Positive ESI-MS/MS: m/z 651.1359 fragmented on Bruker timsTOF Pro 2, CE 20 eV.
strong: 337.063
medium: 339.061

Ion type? [2M+Na]+
Neutral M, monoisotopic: 314.0725
Formula: C16H14N2O3S
